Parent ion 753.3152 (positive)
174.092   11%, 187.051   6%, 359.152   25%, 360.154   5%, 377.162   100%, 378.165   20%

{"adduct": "[2M+H]+", "formula": "C21H20N4O3", "smiles": "c1cc(C(=O)NC2CCN(c3ccc(C)cc3)C2=O)cc(-c2nnc(C)o2)c1", "instrument": "Bruker timsTOF Pro 2", "collision_energy": "40 eV", "ccs": "267.7"}
